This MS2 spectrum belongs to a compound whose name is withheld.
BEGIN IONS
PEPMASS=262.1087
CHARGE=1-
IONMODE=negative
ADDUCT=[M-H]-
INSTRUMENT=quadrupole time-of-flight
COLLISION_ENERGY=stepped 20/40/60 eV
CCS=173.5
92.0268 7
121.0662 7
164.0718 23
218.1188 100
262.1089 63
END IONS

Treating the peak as [M-H]- leaves a neutral of 262.1087 + 1.0073 = 263.1160 Da.
A 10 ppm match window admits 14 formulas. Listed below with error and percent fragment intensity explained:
C14H17NO4 +0.8 ppm, 100%
C9H18ClN5O2 +4.1 ppm, 83%
C8H18N5O3P +4.8 ppm, 100%
Result: C14H17NO4 (+0.8 ppm, RDBE 7). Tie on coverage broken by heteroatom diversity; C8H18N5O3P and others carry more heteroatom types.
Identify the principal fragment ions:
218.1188 C13H16NO2-, loss of carbon dioxide (CO2)
164.0718 C9H10NO2-, loss of C5H6O2
121.0662 C8H9O-, loss of C6H7NO3
92.0268 C6H4O-, loss of C8H12NO3
For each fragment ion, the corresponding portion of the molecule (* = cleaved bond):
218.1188 *C1CCN(C(=O)c2cccc(OCC)c2)C1
164.0718 *N(*)C(=O)c1cccc(OCC)c1
121.0662 *c1cccc(OCC)c1
92.0268 *Oc1cccc(*)c1
Note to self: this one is CCOc1cccc(C(=O)N2CCC(C(=O)O)C2)c1, C14H17NO4.
